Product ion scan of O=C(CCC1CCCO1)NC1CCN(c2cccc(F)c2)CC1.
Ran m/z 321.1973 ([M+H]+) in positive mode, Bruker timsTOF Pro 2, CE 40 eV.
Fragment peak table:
	79.0547 [0.11]
	81.0337 [0.05]
	81.0704 [0.29]
	83.0498 [0.02]
	85.0289 [0.50]
	109.0653 [0.12]
	122.0410 [0.05]
	124.0562 [0.11]
	127.0759 [0.46]
	136.0561 [0.03]
	150.0720 [0.13]
	159.0561 [0.02]
	176.0875 [0.06]
	178.1032 [1.00]
	195.1294 [0.02]
	210.1496 [0.03]
